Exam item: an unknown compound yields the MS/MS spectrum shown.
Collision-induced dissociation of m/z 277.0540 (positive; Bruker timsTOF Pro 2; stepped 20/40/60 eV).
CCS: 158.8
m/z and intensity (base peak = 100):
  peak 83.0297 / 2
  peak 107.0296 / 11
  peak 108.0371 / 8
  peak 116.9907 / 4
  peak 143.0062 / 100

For [M+H]+ the neutral molecule weighs 277.0540 - 1.0073 = 276.0467.
Filtering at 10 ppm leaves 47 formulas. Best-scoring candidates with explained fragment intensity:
C14H10ClFN2O +0.6 ppm, 100%
C9H7F3N4O3 -1.1 ppm, 100%
C13H15Cl2FO -6.1 ppm, 100%
C7H7ClF2N8 +6.1 ppm, 100%
Explained-intensity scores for C14H10ClFN2O and C9H7F3N4O3 are indistinguishable; the molecular formula is C14H10ClFN2O (+0.6 ppm, RDBE 10).
Assign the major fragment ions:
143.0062 C7H5ClF+, loss of C7H6N2O
108.0371 C7H5F+, loss of C7H6ClN2O
107.0296 C7H4F+, loss of C7H7ClN2O
Taken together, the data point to Cc1ccn(Cc2ccc(F)cc2Cl)c(=O)c1C#N (C14H10ClFN2O).
